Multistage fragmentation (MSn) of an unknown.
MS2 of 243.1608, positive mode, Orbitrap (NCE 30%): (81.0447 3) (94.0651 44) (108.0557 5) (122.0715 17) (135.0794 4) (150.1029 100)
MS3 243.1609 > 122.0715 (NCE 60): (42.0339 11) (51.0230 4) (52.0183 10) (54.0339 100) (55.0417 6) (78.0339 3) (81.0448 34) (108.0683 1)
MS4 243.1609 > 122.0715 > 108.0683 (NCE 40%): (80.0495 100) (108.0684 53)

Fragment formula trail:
C14H19N4+ -(C8H11N)-> C6H8N3+ -(N)-> C6H8N2+
ADDUCT	[M]+
FORMULA	C14H19N4+
CLASS	Diazines / Pyrimidines and pyrimidine derivatives
SMILES	CCCc1ncc(C[n+]2ccccc2C)c(N)n1
NAME	amprolium
